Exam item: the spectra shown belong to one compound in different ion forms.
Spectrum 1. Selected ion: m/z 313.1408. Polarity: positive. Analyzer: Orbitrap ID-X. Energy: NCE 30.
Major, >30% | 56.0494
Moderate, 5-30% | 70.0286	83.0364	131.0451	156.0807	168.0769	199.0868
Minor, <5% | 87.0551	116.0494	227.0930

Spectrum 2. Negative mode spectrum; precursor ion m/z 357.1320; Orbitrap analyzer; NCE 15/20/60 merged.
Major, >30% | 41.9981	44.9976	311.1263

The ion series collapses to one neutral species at 312.1335 from 313.1408 as [M+H]+; 312.1338 from 357.1320 as [M+HCOO]-.
Formula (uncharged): C15H16N6O2
Fragment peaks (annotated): from the [M+H]+ precursor, 227.0930 C12H11N4O+; 168.0769 C7H10N3O2+; 83.0364 C4H5NO+; 70.0286 C3H4NO+; 56.0494 C3H6N+
What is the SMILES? O=C1NCCN1C(=O)N1CC(n2cc(-c3ccccc3)nn2)C1
